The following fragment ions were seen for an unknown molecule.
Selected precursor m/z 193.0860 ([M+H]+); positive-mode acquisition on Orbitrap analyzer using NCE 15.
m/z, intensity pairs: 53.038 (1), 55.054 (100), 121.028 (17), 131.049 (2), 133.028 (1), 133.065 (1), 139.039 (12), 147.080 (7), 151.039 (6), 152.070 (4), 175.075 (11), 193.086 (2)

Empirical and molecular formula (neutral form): C11H12O3
What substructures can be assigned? carboxylic acid, benzene ring
Structure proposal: O=C(O)c1ccccc1OC1CCC1
Compound: 2-cyclobutoxybenzoic acid
